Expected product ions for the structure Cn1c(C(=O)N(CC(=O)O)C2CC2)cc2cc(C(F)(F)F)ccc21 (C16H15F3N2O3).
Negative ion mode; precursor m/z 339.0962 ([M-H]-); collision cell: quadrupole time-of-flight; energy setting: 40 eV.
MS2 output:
m/z 96.045 , 2 <C5H6NO->; 178.047 , 19 <C10H6F2N->; 184.037 , 49 <C9H5F3N->; 196.038 , 45 <C10H5F3N->; 198.053 , 100 <C10H7F3N->; 210.053 , 3 <C11H7F3N->; 212.032 , 2 <C10H5F3NO->; 212.068 , 7.
CCS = 177.9
